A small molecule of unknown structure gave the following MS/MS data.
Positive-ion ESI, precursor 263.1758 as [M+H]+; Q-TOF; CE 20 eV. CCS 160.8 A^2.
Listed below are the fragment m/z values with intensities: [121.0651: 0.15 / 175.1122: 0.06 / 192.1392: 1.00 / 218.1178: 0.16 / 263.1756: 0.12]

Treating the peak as [M+H]+ leaves a neutral of 263.1758 - 1.0073 = 262.1685 Da.
10 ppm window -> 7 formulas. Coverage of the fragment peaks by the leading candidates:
C8H22N8S -1.1 ppm, 12%
C15H22N2O2 +1.5 ppm, 100%
C10H23ClN6 +4.8 ppm, 100%
C8H19FN8O +7.4 ppm, 77%
NOTE: C15H22N2O2 and C10H23ClN6 tie on coverage -> reporting C15H22N2O2 (+1.5 ppm, RDBE 6)
Assigned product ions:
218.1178 C13H16NO2+, loss of dimethylamine or ethylamine (C2H7N)
192.1392 C12H18NO+, loss of C3H5NO
175.1122 C12H15O+, loss of C3H8N2O
121.0651 C8H9O+, loss of C7H14N2O
Fragment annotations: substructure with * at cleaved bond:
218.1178 *C(=O)N1CCCC1Cc1ccccc1OC
192.1392 *N1CCCC1Cc1ccccc1OC
175.1122 *CCCC(*)Cc1ccccc1OC
121.0651 *Cc1ccccc1OC
Name: N-ethyl-2-[(2-methoxyphenyl)methyl]pyrrolidine-1-carboxamide; Formula: C15H22N2O2; SMILES: CCNC(=O)N1CCCC1Cc1ccccc1OC
